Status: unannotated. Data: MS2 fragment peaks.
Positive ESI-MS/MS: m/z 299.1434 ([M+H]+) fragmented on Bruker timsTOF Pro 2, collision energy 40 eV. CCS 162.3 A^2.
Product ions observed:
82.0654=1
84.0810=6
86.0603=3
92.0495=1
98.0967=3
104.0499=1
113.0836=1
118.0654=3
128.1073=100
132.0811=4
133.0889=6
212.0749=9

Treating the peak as [M+H]+ leaves a neutral of 299.1434 - 1.0073 = 298.1361 Da.
Formula: C14H22N2O3S, +3.4 ppm, RDBE 5 (one of 31 candidates at 10 ppm).
Main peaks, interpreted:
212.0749 C10H14NO2S+, loss of morpholine (C4H9NO)
133.0889 C9H11N+, loss of C5H12NO3S
132.0811 C9H10N+, loss of C5H13NO3S
128.1073 C7H14NO+, loss of C7H9NO2S
84.0810 C5H10N+, loss of C9H13NO3S
Substructures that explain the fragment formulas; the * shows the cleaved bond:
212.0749 *CC(C)Nc1ccccc1S(C)(=O)=O
133.0889 *CC(C)Nc1ccccc1*
132.0811 *CC(C)Nc1ccccc1*
128.1073 *C(C)CN1CCOCC1
Answer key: 2-methanesulfonyl-N-[1-(morpholin-4-yl)propan-2-yl]aniline (C14H22N2O3S); SMILES CC(CN1CCOCC1)Nc1ccccc1S(C)(=O)=O
